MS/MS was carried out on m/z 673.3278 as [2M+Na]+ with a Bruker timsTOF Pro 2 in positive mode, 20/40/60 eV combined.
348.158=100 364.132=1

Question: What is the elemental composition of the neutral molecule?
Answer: C20H23NO3
Question: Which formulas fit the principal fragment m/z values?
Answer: 348.158 C20H23NNaO3+
